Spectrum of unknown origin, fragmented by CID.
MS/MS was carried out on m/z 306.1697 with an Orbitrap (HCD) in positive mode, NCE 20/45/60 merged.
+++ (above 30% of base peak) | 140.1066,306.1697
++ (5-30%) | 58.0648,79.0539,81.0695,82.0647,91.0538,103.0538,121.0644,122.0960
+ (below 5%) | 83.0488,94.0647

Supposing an [M+H]+ ion, M works out to 306.1697 - 1.0073 = 305.1624 Da.
Mass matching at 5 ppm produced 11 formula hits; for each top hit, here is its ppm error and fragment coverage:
C17H23NO4 -0.9 ppm, 100%
C11H24N5O3P +2.4 ppm, 93%
C10H23N7O2S -3.2 ppm, 93%
C17H23NO4 accounts for the largest share of fragment intensity and is selected (-0.9 ppm, RDBE 7).
Which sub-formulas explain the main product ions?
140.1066 C8H14NO+, loss of C9H10O3
122.0960 C8H12N+, loss of C9H12O4
103.0538 C8H7+, loss of C9H17NO4
91.0538 C7H7+, loss of C10H17NO4; benzyl/tropylium
81.0695 C6H9+, loss of C11H15NO4
79.0539 C6H7+, loss of C11H17NO4
58.0648 C3H8N+, loss of C14H16O4
Substructure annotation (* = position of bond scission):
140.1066 *C1CC2CC(O)C(C1)N2C
122.0960 *C1CC2CC(*)C(C1)N2C
103.0538 *CC(*)c1ccccc1
91.0538 *C(*)c1ccccc1
Final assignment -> anisodamine, C17H23NO4, CN1C2CC(OC(=O)C(CO)c3ccccc3)CC1C(O)C2
Chemical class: Tropane alkaloids
Predominant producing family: Solanaceae
